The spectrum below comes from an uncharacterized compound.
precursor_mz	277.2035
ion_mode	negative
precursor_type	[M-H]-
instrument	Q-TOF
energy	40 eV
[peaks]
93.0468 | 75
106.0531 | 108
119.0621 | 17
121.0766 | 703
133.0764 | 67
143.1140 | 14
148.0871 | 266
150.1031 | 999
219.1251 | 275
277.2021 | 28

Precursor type [M-H]-; M(neutral) = 277.2035 + 1.0073 = 278.2108 Da.
Candidate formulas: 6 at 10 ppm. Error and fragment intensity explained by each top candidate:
C15H26N4O +0.4 ppm, 85%
C12H27FN4O2 -3.7 ppm, 15%
C13H31N2O2P -5.5 ppm, 3%
C8H23FN10 +6.0 ppm, 4%
Best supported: C15H26N4O, mass error +0.4 ppm, RDBE 5.
Fragment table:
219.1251 C11H15N4O-, loss of C4H10
150.1031 C8H12N3-, loss of C7H13NO
148.0871 C8H10N3-, loss of C7H15NO
133.0764 C8H9N2-, loss of C7H16N2O
121.0766 C7H9N2-, loss of C8H16N2O
106.0531 C6H6N2-, loss of C9H19N2O
93.0468 C5H5N2-, loss of C10H20N2O
These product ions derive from CC(C)C(C(=O)N1CCC(c2c[nH]cn2)CC1)N(C)C, molecular formula C15H26N4O.
